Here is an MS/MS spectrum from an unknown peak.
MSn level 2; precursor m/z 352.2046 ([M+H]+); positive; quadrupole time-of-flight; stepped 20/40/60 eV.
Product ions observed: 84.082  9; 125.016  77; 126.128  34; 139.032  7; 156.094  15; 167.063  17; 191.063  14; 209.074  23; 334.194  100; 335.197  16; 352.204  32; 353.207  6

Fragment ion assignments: 334.194 C20H29ClNO+; 126.128 C8H16N+; 125.016 C7H6Cl+
What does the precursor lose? H2O (water) to 334.194
What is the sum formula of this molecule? C20H30ClNO2
Index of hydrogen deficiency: 6
Structure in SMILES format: CCCC1(O)CCN(C(=O)CC(C)(C)Cc2ccc(Cl)cc2)CC1
